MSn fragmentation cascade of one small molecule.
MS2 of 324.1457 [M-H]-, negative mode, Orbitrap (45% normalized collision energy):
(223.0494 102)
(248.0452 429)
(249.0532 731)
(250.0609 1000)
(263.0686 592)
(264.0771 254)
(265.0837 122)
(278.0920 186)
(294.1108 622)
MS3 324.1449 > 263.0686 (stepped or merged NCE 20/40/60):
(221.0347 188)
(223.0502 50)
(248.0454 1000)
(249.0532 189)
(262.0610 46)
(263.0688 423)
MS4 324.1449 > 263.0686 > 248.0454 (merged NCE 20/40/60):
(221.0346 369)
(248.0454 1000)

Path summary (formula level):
C17H18N5O2- -(C2H9N2)-> C15H9N3O2- -(CH3)-> C14H6N3O2-
1. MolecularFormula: C17H19N5O2
2. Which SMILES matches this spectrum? C1(=O)c2cnccc2C(=O)c2c(NCCN)ccc(NCCN)c21
3. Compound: Pixantrone
